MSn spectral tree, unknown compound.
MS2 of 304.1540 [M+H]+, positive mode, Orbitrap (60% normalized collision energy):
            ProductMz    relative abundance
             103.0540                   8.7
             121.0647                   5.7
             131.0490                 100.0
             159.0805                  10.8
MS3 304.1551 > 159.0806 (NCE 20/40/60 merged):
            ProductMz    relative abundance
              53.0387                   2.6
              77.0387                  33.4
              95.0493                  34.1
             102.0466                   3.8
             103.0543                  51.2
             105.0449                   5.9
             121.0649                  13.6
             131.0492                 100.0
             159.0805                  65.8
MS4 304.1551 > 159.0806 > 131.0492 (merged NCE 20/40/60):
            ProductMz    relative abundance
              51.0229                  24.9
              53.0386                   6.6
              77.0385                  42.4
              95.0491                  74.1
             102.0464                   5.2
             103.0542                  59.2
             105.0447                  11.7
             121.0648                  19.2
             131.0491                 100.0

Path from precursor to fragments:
C17H22NO4+ -(C6H11NO3)-> C11H11O+ -(C2H4)-> C9H7O+
1. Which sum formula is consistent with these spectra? C17H21NO4
2. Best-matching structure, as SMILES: O=C(NC1(C(=O)O)CCOCC1)c1ccc(C2CCC2)cc1
